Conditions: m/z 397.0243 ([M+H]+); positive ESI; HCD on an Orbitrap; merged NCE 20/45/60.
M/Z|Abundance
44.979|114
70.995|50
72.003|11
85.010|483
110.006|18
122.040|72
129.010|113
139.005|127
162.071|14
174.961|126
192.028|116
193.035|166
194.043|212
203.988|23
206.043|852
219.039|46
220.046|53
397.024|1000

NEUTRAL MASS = 396.0169
FORMULA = C17H14ClFN2O2S2
SMILES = O=S(=O)(NCCc1csc(-c2ccc(F)cc2)n1)c1cccc(Cl)c1
